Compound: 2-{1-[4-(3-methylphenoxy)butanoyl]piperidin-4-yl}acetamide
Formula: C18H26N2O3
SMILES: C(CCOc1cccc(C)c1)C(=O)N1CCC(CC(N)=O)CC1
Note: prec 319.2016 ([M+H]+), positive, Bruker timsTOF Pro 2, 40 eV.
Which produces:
(81.0713,0.045) <C6H9+>;(82.0663,0.076) <C5H8N+>;(84.0822,0.044) <C5H10N+>;(109.0658,0.059) <C7H9O+>;(121.0658,0.031) <C8H9O+>;(126.0922,0.367) <C7H12NO+>;(143.1186,0.060) <C7H15N2O+>;(152.0715,0.051) <C8H10NO2+>;(194.1184,0.028) <C11H16NO2+>;(211.1448,1.000) <C11H19N2O2+>
